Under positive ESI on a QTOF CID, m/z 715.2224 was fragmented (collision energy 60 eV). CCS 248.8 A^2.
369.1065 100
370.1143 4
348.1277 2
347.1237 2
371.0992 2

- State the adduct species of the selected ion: [2M+Na]+
- Assigned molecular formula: C15H20F2N2O3S
- Precursor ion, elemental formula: C30H40F4N4NaO6S2+
